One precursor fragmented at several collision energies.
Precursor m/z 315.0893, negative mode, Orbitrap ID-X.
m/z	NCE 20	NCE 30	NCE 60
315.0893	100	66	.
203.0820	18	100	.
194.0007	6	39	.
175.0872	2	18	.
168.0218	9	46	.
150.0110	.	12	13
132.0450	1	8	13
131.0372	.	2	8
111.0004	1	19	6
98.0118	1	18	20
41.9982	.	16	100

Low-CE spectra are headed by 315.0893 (C17H16ClN2O2-); high-CE spectra are headed by 41.9982 (CNO-).
Adduct: [M-H]-
Formula: C17H17ClN2O2
Smiles: CC(NC(=O)CNC(=O)c1cccc(Cl)c1)c1ccccc1
